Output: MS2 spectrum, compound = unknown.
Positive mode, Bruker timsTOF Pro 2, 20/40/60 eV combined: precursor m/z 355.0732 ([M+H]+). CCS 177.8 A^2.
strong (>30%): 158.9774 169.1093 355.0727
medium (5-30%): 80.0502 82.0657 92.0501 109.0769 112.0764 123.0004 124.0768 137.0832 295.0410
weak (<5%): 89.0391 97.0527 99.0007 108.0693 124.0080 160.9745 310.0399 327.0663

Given [M+H]+, one obtains M = 355.0732 - 1.0073 = 354.0659 Da.
Got 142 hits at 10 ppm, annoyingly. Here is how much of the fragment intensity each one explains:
C11H11FN8O3S +0.1 ppm, 98%
C13H14F4N2O3S -0.6 ppm, 99%
C12H15N6O3PS -1.3 ppm, 99%
C9H13F2N6O5P +1.7 ppm, 100%
C15H16Cl2N4O2 +2.5 ppm, 99%
Candidate C15H16Cl2N4O2 preferred (+2.5 ppm, RDBE 9); candidates such as C9H13F2N6O5P achieve the same coverage only with more heteroatom kinds.
The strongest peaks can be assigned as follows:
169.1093 C7H13N4O+, loss of C8H4Cl2O
158.9774 C7H5Cl2+, loss of C8H12N4O2
124.0768 C7H10NO+, loss of C8H7Cl2N3O
123.0004 C7H4Cl+, loss of C8H13ClN4O2
112.0764 C6H10NO+, loss of C9H7Cl2N3O
92.0501 C6H6N+, loss of C9H11Cl2N3O2
80.0502 C5H6N+, loss of C10H11Cl2N3O2
Note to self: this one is COC1CN(C(=O)Cc2cccc(Cl)c2Cl)CC1c1c[nH]nn1, C15H16Cl2N4O2.
